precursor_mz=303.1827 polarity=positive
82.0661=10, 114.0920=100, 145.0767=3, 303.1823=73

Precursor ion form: [M+H]+. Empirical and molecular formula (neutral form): C16H22N4O2. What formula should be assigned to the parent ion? C16H23N4O2+. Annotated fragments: 145.0767 C9H9N2+; 114.0920 C6H12NO+; 82.0661 C5H8N+. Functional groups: amide; methoxy; tertiary amine; pyridine; pyrrolidine; imidazole. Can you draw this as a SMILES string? COC1CC(C(=O)NCc2cn3cccc(C)c3n2)N(C)C1. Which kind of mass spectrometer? Bruker timsTOF Pro 2. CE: 20 eV.
